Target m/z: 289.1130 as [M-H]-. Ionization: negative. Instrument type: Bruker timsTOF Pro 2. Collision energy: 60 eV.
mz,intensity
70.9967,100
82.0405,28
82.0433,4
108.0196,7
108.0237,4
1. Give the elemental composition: C14H18N4OS
2. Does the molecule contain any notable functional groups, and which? amide; pyrazole; thiazole
3. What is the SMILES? s1cc(CC(=O)Nc2ccnn2C2CCCC2)nc1C
4. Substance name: N-(1-cyclopentyl-1H-pyrazol-5-yl)-2-(2-methyl-1,3-thiazol-4-yl)acetamide
